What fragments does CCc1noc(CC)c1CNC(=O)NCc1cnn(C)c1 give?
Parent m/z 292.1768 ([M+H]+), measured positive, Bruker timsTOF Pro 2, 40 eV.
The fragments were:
strong (>30%): 95.060 [C5H7N2+]
medium (5-30%): 181.097 [C9H13N2O2+] 138.066 [C6H8N3O+] 126.092 [C7H12NO+] 110.060 [C6H8NO+] 83.060 [C4H7N2+] 82.065 [C5H8N+]
weak (<5%): 110.097 [C7H12N+]
Ion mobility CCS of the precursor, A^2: 163.6
